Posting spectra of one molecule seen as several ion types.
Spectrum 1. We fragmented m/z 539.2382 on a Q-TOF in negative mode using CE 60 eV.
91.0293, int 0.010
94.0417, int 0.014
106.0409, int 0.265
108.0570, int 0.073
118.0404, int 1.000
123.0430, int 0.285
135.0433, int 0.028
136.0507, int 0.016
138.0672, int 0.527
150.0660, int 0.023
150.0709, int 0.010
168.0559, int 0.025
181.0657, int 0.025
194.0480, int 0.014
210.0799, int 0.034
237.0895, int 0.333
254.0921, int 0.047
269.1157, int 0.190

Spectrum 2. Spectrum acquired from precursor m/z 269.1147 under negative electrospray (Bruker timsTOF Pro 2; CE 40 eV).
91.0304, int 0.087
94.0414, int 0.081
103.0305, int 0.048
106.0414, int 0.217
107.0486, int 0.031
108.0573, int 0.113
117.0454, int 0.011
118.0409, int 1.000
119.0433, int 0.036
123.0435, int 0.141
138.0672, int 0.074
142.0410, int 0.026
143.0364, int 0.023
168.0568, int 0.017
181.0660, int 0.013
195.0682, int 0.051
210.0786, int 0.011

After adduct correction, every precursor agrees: 270.1227 from 539.2382 as [2M-H]-, 270.1220 from 269.1147 as [M-H]-.
What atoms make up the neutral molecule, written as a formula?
C13H14N6O
Annotate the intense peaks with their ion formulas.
from the [M-H]- precursor, 118.0409 C6H4N3-; 108.0573 C5H6N3-; 106.0414 C5H4N3-; 94.0414 C4H4N3-; 91.0304 C5H3N2-
Translate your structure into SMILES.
COC1CC(c2ncn[nH]2)N(c2ccc(C#N)nc2)C1
